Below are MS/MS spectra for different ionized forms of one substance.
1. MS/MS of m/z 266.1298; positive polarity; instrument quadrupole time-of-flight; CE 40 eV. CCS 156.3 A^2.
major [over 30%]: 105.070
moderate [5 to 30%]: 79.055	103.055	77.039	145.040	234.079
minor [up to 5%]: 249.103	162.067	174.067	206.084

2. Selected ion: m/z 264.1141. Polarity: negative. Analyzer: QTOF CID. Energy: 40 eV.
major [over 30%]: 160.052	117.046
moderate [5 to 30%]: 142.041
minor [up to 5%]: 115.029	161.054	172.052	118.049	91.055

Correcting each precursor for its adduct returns 265.1225 from 266.1298 as [M+H]+; 265.1214 from 264.1141 as [M-H]-.
1. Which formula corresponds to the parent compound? C16H15N3O
2. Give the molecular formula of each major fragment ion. from the [M+H]+ precursor, 145.040 C8H5N2O+, 105.070 C8H9+, 103.055 C8H7+, 79.055 C6H7+, 77.039 C6H5+
3. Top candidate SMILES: c1cccc2nc(NCCc3ccccc3)[nH]c(=O)c12
